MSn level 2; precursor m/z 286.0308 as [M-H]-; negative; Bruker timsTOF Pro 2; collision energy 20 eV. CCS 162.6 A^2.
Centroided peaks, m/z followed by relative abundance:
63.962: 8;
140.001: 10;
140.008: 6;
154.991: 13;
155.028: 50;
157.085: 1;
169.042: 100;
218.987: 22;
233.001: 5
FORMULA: C12H14ClNO3S
SMILES: O=S(=O)(CCCC#N)Cc1ccc(OC)c(Cl)c1
NAME: 4-[(3-chloro-4-methoxyphenyl)methanesulfonyl]butanenitrile
